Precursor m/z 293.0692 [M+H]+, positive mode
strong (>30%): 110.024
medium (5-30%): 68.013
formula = C14H13ClN2O3
groups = amide; benzene ring; aryl chloride
smiles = Cc1ocnc1C(=O)N1CC(C)Oc2c(Cl)cccc21
instrument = Bruker timsTOF Pro 2
collision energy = 40 eV
ccs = 159.1
